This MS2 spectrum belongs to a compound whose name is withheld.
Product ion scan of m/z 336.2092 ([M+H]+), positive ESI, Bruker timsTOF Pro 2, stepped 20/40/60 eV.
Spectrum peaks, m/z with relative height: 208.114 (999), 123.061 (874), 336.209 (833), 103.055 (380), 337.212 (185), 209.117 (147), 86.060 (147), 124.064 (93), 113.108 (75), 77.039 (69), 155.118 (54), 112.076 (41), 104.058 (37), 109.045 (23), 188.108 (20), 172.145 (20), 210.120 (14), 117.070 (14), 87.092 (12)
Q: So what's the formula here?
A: C18H26FN3O2
Q: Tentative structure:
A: CC(=O)N1CCN(CCNC(=O)CC(C)c2ccccc2F)CC1
